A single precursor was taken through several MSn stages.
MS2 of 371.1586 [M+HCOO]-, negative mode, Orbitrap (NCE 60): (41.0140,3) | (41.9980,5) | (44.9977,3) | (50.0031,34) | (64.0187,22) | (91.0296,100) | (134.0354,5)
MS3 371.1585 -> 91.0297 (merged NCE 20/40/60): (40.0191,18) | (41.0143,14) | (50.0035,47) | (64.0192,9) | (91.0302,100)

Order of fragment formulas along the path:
C16H19N8O3- -(C11H16N6O3)-> C5H3N2-
Anyone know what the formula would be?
C15H18N8O
Can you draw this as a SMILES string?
n12ccc(C(=O)NC3CN(C)CC3c3cncn3C)cc1nnn2
